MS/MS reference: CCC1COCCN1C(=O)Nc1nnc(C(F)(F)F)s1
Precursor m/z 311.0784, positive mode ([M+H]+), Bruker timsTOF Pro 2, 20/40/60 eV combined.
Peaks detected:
# >30%
70.029 88.040 116.107 142.087 195.979
# 5-30%
72.045 100.040 311.079
